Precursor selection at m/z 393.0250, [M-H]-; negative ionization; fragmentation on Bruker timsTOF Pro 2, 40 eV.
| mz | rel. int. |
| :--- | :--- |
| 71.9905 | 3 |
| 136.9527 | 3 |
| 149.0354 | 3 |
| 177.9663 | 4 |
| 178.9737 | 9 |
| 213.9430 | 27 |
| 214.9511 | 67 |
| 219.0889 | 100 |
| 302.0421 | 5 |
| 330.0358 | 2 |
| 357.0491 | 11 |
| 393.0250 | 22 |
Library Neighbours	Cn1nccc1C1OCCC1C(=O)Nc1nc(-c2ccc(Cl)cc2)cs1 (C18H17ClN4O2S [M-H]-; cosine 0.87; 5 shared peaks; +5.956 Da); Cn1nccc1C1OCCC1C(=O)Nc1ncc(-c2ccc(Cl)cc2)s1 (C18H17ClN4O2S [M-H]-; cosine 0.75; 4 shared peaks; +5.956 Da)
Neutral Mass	394.0325
Formula	C16H15ClN4O2S2
Smiles	Cn1nccc1C1OCCC1C(=O)Nc1nc(-c2ccc(Cl)s2)cs1
Name	(2R,3R)-N-[4-(5-chlorothiophen-2-yl)-1,3-thiazol-2-yl]-2-(1-methyl-1H-pyrazol-5-yl)oxolane-3-carboxamide
